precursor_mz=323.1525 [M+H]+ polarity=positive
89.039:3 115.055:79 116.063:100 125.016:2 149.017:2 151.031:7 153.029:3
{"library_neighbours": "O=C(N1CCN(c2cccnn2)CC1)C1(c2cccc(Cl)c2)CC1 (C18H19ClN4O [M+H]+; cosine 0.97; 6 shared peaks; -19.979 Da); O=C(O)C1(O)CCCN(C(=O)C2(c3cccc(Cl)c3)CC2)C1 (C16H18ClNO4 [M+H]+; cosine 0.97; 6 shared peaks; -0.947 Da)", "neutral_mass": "322.1448", "formula": "C17H23ClN2O2", "fragments": "151.031 C9H8Cl+, 116.063 C9H8+, 115.055 C9H7+", "diagnostic_ions": "125.016 = chlorobenzyl", "name": "1-{4-[1-(4-chlorophenyl)cyclopropanecarbonyl]piperazin-1-yl}propan-2-ol", "smiles": "CC(O)CN1CCN(C(=O)C2(c3ccc(Cl)cc3)CC2)CC1", "instrument": "Bruker timsTOF Pro 2", "collision_energy": "60 eV", "ccs": "177.7"}
